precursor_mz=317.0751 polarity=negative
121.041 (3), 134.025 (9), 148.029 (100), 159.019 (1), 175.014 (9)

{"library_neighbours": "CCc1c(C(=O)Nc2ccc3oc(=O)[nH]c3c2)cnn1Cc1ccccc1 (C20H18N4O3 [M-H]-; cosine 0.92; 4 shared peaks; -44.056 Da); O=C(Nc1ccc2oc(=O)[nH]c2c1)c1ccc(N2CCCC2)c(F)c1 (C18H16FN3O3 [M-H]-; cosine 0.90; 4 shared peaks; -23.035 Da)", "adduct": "[M-H]-", "neutral_mass": "318.0816", "formula": "C16H12F2N2O3", "fragments": "175.014 C8H3N2O3-", "rdbe": "11", "groups": "amide; benzene ring; aryl fluoride", "smiles": "O=C(CCc1ccc(F)c(F)c1)Nc1ccc2oc(=O)[nH]c2c1", "name": "3-(3,4-difluorophenyl)-N-(2-oxo-2,3-dihydro-1,3-benzoxazol-5-yl)propanamide", "instrument": "Bruker timsTOF Pro 2", "collision_energy": "60 eV", "ccs": "172.9"}
